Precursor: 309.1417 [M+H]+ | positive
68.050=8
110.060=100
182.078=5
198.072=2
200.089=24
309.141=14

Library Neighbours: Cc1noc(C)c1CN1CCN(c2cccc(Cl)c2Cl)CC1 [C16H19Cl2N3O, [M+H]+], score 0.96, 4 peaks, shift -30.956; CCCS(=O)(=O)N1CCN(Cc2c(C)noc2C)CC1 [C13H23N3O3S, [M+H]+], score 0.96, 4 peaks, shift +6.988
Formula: C16H18F2N2O2
Smiles: Cc1noc(C)c1CN1CC(O)CC1c1ccc(F)c(F)c1
Instrument: Bruker timsTOF Pro 2
Collision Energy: 20 eV
Ccs: 168.2
